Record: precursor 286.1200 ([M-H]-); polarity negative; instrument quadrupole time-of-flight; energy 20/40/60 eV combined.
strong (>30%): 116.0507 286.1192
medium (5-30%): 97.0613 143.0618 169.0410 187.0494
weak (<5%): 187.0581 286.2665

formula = C15H17N3O3
fragments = 169.0410 C10H5N2O-, 143.0618 C9H7N2-, 116.0507 C8H6N-
smiles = O=C(c1ccccc1-c1cn[nH]c1)N1CCOC(CO)C1
